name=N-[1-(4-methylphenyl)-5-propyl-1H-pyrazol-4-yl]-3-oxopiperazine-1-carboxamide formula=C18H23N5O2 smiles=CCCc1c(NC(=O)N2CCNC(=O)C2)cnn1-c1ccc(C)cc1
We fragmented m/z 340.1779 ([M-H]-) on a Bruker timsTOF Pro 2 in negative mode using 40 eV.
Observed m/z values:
abundant (>30%)	211.075 / 99.057 [C4H7N2O-]
less abundant (5-30%)	240.114 [C14H14N3O-] / 213.104 [C13H13N2O-] / 210.067 [C12H8N3O-] / 185.108 [C12H13N2-] / 97.041 [C4H5N2O-] / 70.030 [C3H4NO-]
low abundance (<5%)	150.066 [C7H8N3O-] / 116.051
